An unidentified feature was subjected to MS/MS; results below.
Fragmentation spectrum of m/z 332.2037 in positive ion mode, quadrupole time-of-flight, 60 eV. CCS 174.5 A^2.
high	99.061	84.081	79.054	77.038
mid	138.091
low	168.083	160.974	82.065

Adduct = [M+H]+
Diagnostic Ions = 84.081 = tetrahydropyridinium (piperidine type)
Formula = C17H27F2NO3
Groups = amide; piperidine
Smiles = O=C(C1CCC(F)(F)CC1)N1CCC(OCC2CCOC2)CC1
